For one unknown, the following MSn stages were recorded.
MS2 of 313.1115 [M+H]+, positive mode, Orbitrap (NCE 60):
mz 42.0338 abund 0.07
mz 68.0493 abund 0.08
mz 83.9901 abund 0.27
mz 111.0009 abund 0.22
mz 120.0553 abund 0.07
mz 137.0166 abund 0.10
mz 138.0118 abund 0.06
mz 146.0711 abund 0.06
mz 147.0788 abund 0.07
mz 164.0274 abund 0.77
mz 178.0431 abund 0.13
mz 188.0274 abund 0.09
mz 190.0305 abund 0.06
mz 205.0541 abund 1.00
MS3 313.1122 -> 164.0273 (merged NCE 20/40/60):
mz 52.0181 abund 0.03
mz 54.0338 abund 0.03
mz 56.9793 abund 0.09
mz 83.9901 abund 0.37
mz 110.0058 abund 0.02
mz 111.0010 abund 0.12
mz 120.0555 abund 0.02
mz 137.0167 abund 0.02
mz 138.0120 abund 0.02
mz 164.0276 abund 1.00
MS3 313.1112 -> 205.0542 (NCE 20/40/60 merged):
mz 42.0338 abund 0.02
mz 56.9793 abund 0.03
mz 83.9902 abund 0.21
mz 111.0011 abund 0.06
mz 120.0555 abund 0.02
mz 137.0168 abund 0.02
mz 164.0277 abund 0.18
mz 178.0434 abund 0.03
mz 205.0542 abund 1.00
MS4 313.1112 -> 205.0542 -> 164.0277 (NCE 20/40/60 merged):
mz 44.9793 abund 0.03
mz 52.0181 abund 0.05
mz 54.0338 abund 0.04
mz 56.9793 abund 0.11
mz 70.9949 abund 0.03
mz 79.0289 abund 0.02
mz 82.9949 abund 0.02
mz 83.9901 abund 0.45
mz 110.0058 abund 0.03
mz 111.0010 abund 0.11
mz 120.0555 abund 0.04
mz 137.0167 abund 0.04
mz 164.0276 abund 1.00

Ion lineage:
C16H17N4OS+ -(C7H8O)-> C9H9N4S+ -(C2H3N)-> C7H6N3S+
Which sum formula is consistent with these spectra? C16H16N4OS. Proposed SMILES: COc1ccc(Sc2nccnc2-n2nc(C)cc2C)cc1.
